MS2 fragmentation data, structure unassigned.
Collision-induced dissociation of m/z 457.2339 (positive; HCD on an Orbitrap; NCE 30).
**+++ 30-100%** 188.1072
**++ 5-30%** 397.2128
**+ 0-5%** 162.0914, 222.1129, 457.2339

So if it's [M+H]+, the molecule itself is 457.2339 - 1.0073 = 456.2266 Da.
We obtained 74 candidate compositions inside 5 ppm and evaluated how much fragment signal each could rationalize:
C18H32N8O4S -0.2 ppm, 100%
C22H33FN2O7 -1.2 ppm, 92%
C25H32N2O6 +1.3 ppm, 100%
C26H28N6O2 -1.6 ppm, 89%
C23H34F2N2O3S +1.8 ppm, 100%
Candidate C25H32N2O6 preferred (+1.3 ppm, RDBE 11); candidates such as C18H32N8O4S achieve the same coverage only with more heteroatom kinds.
Major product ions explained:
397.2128 C23H29N2O4+, loss of acetic acid (C2H4O2)
222.1129 C12H16NO3+, loss of C13H17NO3
188.1072 C12H14NO+, loss of C13H19NO5
162.0914 C10H12NO+, loss of C15H21NO5
Assign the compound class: Alkaloids and derivatives / Plumeran-type alkaloids
Which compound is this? Vindoline, C25H32N2O6, SMILES CCC12C=CCN3CCC4(c5ccc(OC)cc5N(C)C4C(O)(C(=O)OC)C1OC(C)=O)C32.
